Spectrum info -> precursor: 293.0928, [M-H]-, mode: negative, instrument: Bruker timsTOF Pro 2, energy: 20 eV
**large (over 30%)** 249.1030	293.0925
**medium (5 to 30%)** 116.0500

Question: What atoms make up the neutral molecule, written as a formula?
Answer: C17H14N2O3
Question: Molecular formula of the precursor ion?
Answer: C17H13N2O3-
Question: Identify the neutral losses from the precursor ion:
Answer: CO2 (carbon dioxide) to 249.1030
Question: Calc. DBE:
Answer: 12
Question: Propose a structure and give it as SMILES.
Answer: Cc1ccc(C(=O)O)cc1NC(=O)c1ccc2cc[nH]c2c1
